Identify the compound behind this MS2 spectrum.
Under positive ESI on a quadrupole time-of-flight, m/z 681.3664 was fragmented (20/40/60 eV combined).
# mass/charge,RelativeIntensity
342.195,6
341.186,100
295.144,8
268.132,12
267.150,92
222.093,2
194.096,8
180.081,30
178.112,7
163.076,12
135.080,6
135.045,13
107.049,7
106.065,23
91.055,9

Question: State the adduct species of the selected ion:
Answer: [2M+H]+
Question: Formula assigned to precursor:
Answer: C40H49N4O6+
Question: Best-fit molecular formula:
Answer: C20H24N2O3
Question: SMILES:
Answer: CCOC(=O)C(Nc1ccc(CC(=O)N(C)C)cc1)c1ccccc1
Question: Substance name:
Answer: ethyl 2-({4-[(dimethylcarbamoyl)methyl]phenyl}amino)-2-phenylacetate
